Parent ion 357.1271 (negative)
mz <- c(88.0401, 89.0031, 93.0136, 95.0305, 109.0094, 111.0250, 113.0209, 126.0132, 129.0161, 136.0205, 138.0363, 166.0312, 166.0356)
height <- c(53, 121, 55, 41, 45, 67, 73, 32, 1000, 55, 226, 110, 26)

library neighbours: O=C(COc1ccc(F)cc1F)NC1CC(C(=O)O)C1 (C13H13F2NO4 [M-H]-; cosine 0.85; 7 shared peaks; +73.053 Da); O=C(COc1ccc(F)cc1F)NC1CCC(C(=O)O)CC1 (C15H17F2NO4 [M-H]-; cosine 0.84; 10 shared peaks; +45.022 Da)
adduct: [M-H]-
neutral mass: 358.1340
formula: C16H20F2N2O5
smiles: OC(=O)CN(C)CC1CN(C(=O)COc2ccc(F)cc2F)CCO1
instrument: Bruker timsTOF Pro 2
collision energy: 60 eV
ccs: 178.8
